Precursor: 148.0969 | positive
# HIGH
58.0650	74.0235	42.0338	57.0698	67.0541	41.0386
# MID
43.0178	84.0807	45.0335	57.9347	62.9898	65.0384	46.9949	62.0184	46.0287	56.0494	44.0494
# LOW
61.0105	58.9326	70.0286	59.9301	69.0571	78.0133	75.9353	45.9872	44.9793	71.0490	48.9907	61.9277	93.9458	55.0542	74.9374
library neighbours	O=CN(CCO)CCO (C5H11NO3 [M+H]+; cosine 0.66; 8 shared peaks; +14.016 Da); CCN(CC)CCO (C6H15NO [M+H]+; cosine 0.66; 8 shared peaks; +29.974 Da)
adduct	[M+H]+
neutral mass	147.0895
formula	C6H13NO3
np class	Amino acids and Peptides > Small peptides > Aminoacids
groups	carboxylic acid, alcohol, primary amine
name	Hydroxyisoleucine
smiles	CC(O)C(C)C(N)C(=O)O
main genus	Trigonella
instrument	Orbitrap ID-X
collision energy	60% (normalized)
